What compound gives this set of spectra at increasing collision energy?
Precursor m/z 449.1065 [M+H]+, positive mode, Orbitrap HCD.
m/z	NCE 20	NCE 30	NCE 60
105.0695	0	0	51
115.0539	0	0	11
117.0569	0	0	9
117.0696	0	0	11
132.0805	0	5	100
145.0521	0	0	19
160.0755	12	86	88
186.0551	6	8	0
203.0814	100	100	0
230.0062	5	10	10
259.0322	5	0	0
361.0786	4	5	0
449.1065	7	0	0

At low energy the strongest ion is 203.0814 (C11H11N2O2+), but at high energy 132.0805 (C9H10N+) outgrows it.
- What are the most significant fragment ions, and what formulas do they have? 230.0062 C9H3F3NO3+, 203.0814 C11H11N2O2+, 160.0755 C10H10NO+, 132.0805 C9H10N+, 117.0696 C9H9+, 115.0539 C9H7+, 105.0695 C8H9+
- So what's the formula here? C20H15F3N4O5
- Predicted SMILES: O=c1cc(C(F)(F)F)c2cc(C(=O)NCc3ccc(C4(C)NC(=O)NC4=O)cc3)oc2[nH]1
